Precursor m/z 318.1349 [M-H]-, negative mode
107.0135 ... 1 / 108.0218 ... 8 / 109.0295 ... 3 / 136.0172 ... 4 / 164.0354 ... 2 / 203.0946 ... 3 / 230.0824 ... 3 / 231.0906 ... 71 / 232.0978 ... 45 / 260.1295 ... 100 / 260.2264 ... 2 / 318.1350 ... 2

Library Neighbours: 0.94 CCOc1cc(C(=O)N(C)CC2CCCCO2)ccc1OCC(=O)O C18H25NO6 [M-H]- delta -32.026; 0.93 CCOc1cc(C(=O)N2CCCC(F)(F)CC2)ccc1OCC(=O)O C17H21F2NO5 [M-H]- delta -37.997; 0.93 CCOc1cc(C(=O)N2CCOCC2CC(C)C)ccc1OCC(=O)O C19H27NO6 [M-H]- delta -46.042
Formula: C17H21NO5
Fragments: 260.1295 C15H18NO3-, 232.0978 C13H14NO3-, 231.0906 C13H13NO3-
Smiles: C=C1CCN(C(=O)c2ccc(OCC(=O)O)c(OCC)c2)CC1
Name: 2-[2-ethoxy-4-(4-methylidenepiperidine-1-carbonyl)phenoxy]acetic acid
Instrument: Bruker timsTOF Pro 2
Collision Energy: 20/40/60 eV combined
Ccs: 184.6
